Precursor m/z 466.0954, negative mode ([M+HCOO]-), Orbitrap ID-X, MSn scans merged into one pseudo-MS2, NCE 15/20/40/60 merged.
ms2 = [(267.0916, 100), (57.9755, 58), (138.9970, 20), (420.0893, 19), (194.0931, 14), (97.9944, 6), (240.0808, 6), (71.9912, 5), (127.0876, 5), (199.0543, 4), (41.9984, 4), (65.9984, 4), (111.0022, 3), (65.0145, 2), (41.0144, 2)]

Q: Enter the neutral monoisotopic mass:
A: 421.0975
Q: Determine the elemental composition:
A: C18H20ClN5O3S
Q: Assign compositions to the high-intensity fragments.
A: 420.0893 C18H19ClN5O3S-, 267.0916 C11H15N4O2S-, 240.0808 C10H14N3O2S-, 138.9970 C5H3N2OS-, 127.0876 C6H11N2O-, 97.9944 C3H2N2S-, 41.9984 CNO-
Q: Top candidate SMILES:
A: NC(=O)C1CCN(C(=O)Cc2csc(NC(=O)Nc3ccc(Cl)cc3)n2)CC1
Q: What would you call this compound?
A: 1-[2-(2-{[(4-CHLOROPHENYL)CARBAMOYL]AMINO}-1,3-THIAZOL-4-YL)ACETYL]PIPERIDINE-4-CARBOXAMIDE
